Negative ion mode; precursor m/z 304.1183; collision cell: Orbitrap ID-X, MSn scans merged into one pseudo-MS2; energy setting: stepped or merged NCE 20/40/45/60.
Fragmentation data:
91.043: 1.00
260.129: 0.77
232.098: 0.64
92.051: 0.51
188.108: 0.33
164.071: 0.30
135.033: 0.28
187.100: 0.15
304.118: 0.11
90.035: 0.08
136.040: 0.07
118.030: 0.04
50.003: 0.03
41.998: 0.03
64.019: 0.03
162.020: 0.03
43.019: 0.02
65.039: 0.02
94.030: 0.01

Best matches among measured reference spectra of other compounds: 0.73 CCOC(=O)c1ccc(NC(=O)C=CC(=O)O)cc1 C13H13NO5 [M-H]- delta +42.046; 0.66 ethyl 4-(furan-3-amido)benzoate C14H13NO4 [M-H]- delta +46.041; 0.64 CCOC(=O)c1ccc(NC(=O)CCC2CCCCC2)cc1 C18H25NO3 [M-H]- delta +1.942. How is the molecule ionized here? [M-H]-. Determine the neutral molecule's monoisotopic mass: 305.1263. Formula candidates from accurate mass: C16H19NO5 (-2.4 ppm), C9H16FN7O4 (+2.6 ppm), C7H21F2N7S2 (-4.0 ppm); 13 CHNOPSFCl formulas within 5 ppm. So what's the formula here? C16H19NO5. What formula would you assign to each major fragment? 260.129 C15H18NO3-, 232.098 C13H14NO3-, 91.043 C6H5N-. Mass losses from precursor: CO2 (carbon dioxide) to 260.129. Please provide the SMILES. CCOC(=O)c1ccc(NC(=O)C2CCC(C(=O)O)C2)cc1.
